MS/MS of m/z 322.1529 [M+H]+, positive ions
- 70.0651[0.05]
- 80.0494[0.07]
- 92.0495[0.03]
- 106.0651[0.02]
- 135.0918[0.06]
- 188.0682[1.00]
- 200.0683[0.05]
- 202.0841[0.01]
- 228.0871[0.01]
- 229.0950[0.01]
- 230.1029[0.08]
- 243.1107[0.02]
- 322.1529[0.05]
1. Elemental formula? C17H18F3N3
2. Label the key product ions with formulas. 230.1029 C11H13F3N2+, 188.0682 C9H9F3N+, 80.0494 C5H6N+
3. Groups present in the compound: tertiary amine, aniline nitrogen, benzene ring, pyridine, piperazine, trifluoromethyl
4. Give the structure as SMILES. FC(F)(F)c1cccc(N2CCN(Cc3ccncc3)CC2)c1
5. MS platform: Orbitrap ID-X
6. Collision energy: NCE 45
